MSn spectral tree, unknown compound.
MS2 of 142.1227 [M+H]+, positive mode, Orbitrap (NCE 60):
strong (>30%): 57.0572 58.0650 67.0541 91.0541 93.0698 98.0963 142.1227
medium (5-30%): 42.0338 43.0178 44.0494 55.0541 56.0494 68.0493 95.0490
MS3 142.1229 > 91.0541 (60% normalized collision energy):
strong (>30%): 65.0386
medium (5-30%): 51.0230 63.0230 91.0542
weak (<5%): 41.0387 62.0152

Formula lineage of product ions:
C8H16NO+ -(CH9NO)-> C7H7+
Q: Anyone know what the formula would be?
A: C8H15NO
Q: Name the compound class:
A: Tropane alkaloids
Q: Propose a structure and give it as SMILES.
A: CN1C2CCC1CC(O)C2
Q: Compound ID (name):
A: Tropine
Q: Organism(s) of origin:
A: Duboisia myoporoides, Datura inoxia, Hyoscyamus albus, Datura stramonium and others
